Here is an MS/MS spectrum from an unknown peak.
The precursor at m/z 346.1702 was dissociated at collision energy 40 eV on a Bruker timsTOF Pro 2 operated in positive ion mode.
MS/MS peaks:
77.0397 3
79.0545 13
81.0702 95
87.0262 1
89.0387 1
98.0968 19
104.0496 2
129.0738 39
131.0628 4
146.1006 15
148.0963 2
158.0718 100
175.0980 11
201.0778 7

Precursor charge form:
[M+H]+
Neutral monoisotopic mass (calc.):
345.1623
What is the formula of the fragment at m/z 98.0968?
C6H12N+
m/z 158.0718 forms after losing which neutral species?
C8H16N2OS
State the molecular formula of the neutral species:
C17H23N5OS
Propose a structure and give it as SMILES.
CSC1CCCCC1NC(=O)NCc1cccc(-n2cncn2)c1
